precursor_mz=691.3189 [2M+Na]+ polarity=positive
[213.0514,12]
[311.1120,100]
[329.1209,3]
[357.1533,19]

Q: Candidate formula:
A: C16H22N4O4
Q: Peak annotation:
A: 357.1533 C16H22N4NaO4+
Q: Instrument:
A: Bruker timsTOF Pro 2
Q: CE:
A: 60 eV
Q: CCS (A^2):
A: 284.7
